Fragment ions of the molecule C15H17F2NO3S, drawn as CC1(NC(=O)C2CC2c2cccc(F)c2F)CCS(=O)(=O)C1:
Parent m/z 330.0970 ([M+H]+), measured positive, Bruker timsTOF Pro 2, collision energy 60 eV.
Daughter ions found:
peak;peak_mz;abundance
1;101.0197;2
2;102.0471;2
3;103.0545;3
4;107.0289;3
5;123.0233;6
6;127.0358;70
7;131.0497;6
8;133.0452;100
9;143.0296;33
10;151.0358;28
11;153.0518;16
12;163.0361;74
13;180.0385;7
14;191.0425;5
